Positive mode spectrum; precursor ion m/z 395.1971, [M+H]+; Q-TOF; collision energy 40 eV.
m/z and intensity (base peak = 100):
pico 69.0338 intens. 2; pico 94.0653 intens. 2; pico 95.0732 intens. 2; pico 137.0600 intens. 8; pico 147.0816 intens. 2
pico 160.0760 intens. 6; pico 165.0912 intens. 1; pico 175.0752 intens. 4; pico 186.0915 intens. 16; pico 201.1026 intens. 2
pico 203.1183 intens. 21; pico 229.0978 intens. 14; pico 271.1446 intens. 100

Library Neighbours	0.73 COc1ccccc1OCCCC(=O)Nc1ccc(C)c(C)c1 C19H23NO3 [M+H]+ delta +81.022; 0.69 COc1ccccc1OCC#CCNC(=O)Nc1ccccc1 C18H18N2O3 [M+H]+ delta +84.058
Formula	C23H26N2O4
Smiles	C1CC(c2nc3ccccc3o2)CCN1C(=O)CCCOc1ccc(OC)cc1
Name	1-[4-(1,3-benzoxazol-2-yl)piperidin-1-yl]-4-(4-methoxyphenoxy)butan-1-one
